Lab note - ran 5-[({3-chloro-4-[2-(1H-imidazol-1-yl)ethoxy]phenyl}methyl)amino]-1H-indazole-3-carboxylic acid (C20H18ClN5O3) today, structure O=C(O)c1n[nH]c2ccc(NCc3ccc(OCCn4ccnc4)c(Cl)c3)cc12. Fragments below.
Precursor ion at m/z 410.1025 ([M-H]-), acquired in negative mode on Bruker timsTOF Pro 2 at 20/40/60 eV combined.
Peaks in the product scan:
**medium (5-30%)** 105.0449
**strong (above 30% of base peak)** 131.0486 [C9H7O-],272.0593 [C14H11ClN3O-],366.1123 [C19H17ClN5O-],410.1004 [C20H17ClN5O3-]
Ion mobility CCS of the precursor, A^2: 201.9
